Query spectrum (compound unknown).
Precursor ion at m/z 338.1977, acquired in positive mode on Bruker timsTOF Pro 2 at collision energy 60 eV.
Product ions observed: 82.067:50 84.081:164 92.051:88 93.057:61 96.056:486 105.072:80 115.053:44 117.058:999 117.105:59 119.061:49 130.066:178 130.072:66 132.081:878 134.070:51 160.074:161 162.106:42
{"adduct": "[M+H]+", "formula": "C19H23N5O", "smiles": "C1CCc2cccnc2C1C(=O)N1CCC(Nc2cccnn2)CC1"}
